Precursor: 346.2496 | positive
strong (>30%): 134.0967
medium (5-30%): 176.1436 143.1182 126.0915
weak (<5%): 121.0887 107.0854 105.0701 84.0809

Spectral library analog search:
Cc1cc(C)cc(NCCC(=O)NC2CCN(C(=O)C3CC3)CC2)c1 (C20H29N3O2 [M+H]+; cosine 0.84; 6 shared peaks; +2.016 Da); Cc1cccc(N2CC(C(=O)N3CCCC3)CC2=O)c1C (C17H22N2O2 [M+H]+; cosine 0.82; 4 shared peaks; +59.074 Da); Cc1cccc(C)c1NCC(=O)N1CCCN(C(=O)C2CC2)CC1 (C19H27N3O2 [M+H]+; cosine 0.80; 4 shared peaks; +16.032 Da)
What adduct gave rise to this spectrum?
[M+H]+
Computed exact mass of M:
345.2416
Determine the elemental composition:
C20H31N3O2
Top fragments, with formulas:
176.1436 C12H18N+; 134.0967 C9H12N+; 126.0915 C7H12NO+
Identify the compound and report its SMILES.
CC(=O)N1CCC(NC(=O)CN(c2cc(C)ccc2C)C(C)C)CC1
Which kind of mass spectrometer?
Bruker timsTOF Pro 2
Which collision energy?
40 eV
CCS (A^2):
188.3
